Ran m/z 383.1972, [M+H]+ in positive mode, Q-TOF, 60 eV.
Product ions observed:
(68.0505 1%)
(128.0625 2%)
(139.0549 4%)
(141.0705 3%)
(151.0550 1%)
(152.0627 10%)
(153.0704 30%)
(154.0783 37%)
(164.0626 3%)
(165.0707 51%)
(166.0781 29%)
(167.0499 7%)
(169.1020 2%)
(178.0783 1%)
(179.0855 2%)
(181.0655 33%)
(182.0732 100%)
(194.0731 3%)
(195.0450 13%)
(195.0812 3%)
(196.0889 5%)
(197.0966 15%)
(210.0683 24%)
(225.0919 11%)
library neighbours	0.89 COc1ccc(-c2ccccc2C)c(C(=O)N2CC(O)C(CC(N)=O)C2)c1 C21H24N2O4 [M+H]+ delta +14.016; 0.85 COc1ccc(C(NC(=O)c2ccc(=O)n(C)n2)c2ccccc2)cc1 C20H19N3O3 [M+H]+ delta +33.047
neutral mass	382.1893
formula	C22H26N2O4
rdbe	11
groups	amide; alcohol; methoxy; benzene ring; pyrrolidine
name	rac-2-[(3R,4S)-4-hydroxy-1-{4-methoxy-2'-methyl-[1,1'-biphenyl]-2-carbonyl}pyrrolidin-3-yl]-N-methylacetamide
smiles	CNC(=O)CC1CN(C(=O)c2cc(OC)ccc2-c2ccccc2C)CC1O
